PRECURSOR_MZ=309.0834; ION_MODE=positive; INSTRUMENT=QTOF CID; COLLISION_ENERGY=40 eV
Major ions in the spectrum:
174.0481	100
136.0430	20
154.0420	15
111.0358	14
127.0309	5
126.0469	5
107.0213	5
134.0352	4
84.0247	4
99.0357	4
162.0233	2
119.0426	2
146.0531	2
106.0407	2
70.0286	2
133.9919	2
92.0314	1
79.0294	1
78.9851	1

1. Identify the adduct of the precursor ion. [M+H]+
2. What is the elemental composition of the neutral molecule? C10H14F2N4O3S
3. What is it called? N-[1-(2,2-difluoroethyl)-1H-pyrazol-4-yl]-1,1-dioxo-1lambda6-thiomorpholine-4-carboxamide
4. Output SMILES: O=C(Nc1cnn(CC(F)F)c1)N1CCS(=O)(=O)CC1
